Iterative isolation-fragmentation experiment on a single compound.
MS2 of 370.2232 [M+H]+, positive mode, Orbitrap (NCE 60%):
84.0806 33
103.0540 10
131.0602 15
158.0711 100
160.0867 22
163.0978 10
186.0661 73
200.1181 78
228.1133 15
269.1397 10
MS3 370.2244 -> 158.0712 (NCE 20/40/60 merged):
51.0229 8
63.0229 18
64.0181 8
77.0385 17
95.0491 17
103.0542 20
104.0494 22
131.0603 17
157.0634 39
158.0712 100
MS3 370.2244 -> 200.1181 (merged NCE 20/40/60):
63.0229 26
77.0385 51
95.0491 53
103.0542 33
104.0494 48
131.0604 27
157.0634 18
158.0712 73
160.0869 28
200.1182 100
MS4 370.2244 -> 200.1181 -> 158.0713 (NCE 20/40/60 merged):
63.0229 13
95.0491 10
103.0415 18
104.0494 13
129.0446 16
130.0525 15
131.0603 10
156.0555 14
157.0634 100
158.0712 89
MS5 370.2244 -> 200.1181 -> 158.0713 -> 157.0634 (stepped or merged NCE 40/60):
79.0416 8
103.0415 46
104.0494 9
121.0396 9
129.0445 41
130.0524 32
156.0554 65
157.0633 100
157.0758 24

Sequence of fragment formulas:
C20H28N5O2+ -(C11H20N2O2)-> C9H8N3+
C20H28N5O2+ -(C8H14N2O2)-> C12H14N3+ -(C3H6)-> C9H8N3+ -(H)-> C9H7N3+
Question: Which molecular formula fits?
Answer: C20H27N5O2
Question: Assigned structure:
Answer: CC(=O)NC1CCCN(C(=O)c2cc(C3CC3)nc3c2cnn3C(C)C)C1
